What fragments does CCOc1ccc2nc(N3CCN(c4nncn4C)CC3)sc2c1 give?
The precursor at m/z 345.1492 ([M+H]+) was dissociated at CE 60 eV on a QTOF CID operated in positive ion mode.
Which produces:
{"productMz": [97.0115, 111.0677, 125.0066, 125.0832, 150.0017, 151.0099, 152.0174, 162.0257, 164.0411, 166.0333, 191.0281, 192.0384, 193.0440, 218.0514, 219.0596], "y": [14, 42, 26, 100, 17, 21, 27, 27, 23, 41, 24, 33, 58, 19, 30], "ion": ["", "C4H7N4+", "", "C5H9N4+", "C7H4NOS+", "", "C7H6NOS+", "C8H6N2S+", "C8H8N2S+", "C8H8NOS+", "", "C9H8N2OS+", "", "", ""]}
CCS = 180.9
